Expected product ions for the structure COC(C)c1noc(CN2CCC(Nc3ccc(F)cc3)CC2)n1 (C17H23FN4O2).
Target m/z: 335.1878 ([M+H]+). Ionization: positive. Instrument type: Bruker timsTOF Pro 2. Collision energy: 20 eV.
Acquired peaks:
| 207.1300 | 100 | C12H16FN2+
| 164.0875 | 43 | C10H11FN+
| 277.1469 | 6 | C14H18FN4O+
| 166.0981 | 4 |
| 335.1891 | 2 | C17H24FN4O2+
| 224.1401 | 2 | C11H18N3O2+
